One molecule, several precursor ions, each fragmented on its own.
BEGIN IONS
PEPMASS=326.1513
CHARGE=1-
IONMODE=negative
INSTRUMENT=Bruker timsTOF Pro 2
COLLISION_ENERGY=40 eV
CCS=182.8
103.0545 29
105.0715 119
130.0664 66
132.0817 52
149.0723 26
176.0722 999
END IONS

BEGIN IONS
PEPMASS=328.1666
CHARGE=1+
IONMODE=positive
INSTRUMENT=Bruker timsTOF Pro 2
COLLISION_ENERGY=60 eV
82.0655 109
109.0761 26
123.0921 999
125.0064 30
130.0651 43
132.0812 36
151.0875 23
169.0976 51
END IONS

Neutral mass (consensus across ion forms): 327.1586 from 326.1513 as [M-H]-; 327.1593 from 328.1666 as [M+H]+
Question: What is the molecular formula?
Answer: C18H21N3O3
Question: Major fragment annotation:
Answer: from the [M+H]+ precursor, 132.0812 C9H10N+, 130.0651 C9H8N+, 123.0921 C7H11N2+
Question: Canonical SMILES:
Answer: Cc1nn(C)c(C)c1CC(=O)N1Cc2ccccc2CC1C(=O)O
